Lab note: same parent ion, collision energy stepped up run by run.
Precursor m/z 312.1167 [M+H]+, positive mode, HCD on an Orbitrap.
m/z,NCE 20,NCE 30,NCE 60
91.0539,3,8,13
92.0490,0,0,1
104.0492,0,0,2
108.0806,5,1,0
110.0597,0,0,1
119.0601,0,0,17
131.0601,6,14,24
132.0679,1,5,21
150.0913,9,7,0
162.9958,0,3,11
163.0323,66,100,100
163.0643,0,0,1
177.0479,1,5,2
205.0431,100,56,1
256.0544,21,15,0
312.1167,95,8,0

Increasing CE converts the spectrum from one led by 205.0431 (C10H9N2OS+) to one led by 163.0323 (C8H7N2S+).
Fragment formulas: 205.0431 C10H9N2OS+, 163.0323 C8H7N2S+, 132.0679 C8H8N2+, 131.0601 C8H7N2+, 119.0601 C7H7N2+, 91.0539 C7H7+
Anyone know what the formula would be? C17H17N3OS
Give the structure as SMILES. O=C(CSCc1nc2ccccc2[nH]1)NCc1ccccc1
